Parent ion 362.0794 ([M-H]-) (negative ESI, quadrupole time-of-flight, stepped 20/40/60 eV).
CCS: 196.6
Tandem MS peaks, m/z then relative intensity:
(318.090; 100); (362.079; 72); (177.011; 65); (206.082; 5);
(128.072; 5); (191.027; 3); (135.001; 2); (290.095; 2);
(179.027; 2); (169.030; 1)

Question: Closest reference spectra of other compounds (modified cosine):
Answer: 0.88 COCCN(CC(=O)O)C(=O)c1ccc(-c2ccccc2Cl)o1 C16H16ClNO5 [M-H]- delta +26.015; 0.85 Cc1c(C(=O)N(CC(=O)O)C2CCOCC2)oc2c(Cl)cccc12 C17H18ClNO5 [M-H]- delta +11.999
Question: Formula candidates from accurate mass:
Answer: C13H19Cl2N5O3 (+0.5 ppm), C18H18ClNO5 (-1.9 ppm), C12H27ClNO3PS2 (+2.3 ppm); 114 CHNOPSFCl formulas within 10 ppm
Question: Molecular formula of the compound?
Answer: C18H18ClNO5
Question: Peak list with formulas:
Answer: 318.090 C17H17ClNO3-, 206.082 C11H12NO3-, 177.011 C10H6ClO-, 128.072 C6H10NO2-
Question: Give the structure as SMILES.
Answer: O=C(O)CN(C(=O)c1ccc(-c2ccccc2Cl)o1)C1CCOCC1
